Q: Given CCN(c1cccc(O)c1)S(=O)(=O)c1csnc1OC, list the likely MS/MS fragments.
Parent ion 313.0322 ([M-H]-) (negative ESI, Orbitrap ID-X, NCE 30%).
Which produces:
50.003: 3 | 81.975: 9 [C3NS-] | 83.991: 5 [C3H2NS-] | 114.001: 76 [C4H4NOS-] | 134.061: 5 [C8H8NO-] | 177.963: 100 [C4H4NO3S2-] | 188.004: 9 | 206.027: 3 | 217.043: 20 | 281.005: 4 [C11H9N2O3S2-] | 313.032: 7 [C12H13N2O4S2-]
